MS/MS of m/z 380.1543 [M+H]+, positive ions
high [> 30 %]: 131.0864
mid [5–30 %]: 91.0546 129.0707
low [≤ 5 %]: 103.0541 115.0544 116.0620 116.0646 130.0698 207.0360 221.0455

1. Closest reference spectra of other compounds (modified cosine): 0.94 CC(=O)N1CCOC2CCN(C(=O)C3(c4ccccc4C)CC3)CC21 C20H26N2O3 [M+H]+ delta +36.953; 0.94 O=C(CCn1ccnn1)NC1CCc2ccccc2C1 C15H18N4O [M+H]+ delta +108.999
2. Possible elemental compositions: C20H21N5OS (+0.9 ppm), C16H27Cl2F4N (+3.6 ppm), C11H20F2N9O2P (+6.5 ppm), C14H26ClN5O3S (+6.7 ppm), C20H26FNOS2 (+8.0 ppm); 93 CHNOPSFCl formulas within 10 ppm
3. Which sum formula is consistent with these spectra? C20H21N5OS
4. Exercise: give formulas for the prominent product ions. 131.0864 C10H11+, 129.0707 C10H9+, 116.0620 C9H8+, 115.0544 C9H7+, 91.0546 C7H7+
5. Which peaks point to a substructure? 91.0546 = benzyl/tropylium
6. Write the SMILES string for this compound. C(c1nnc2n(C)c(=O)c3sccc3n12)N(C)C1CCCc2ccccc21
7. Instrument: Bruker timsTOF Pro 2
8. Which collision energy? 60 eV
9. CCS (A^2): 176.6
